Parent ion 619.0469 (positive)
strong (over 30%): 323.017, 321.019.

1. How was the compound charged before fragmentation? [2M+Na]+
2. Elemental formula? C11H11ClN4O2S
3. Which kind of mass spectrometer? Bruker timsTOF Pro 2
4. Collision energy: 40 eV
5. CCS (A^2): 227.7
